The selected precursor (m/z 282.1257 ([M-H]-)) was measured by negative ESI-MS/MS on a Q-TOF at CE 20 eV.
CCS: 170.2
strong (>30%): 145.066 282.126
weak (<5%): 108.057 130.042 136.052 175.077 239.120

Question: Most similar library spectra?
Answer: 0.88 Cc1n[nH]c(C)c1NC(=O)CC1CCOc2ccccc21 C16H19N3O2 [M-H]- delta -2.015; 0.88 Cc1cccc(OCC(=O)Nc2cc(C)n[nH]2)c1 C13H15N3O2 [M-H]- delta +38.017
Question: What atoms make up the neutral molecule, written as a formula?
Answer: C16H17N3O2
Question: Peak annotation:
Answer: 145.066 C10H9O-; 108.057 C5H6N3-
Question: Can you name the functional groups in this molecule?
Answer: amide; benzene ring; furan; pyrazole
Question: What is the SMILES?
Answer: C(NC(=O)c1coc2ccc(CC)cc12)c1ccnn1C
